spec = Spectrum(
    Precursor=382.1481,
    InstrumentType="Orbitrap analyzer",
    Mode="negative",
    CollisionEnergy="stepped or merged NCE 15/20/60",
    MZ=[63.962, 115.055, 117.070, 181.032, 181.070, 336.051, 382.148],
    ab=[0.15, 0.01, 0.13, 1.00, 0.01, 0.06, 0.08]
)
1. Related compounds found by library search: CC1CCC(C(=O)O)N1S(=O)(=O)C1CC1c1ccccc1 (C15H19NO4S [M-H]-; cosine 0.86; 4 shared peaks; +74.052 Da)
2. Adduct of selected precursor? [M-H]-
3. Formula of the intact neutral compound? C22H25NO3S
4. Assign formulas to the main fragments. 181.032 C9H9O2S-; 117.070 C9H9-; 63.962 O2S-
5. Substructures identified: amide; sulfone; benzene ring
6. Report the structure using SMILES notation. Cc1cccc(C2(NC(=O)C3CCS(=O)(=O)c4ccccc43)CCCC2)c1
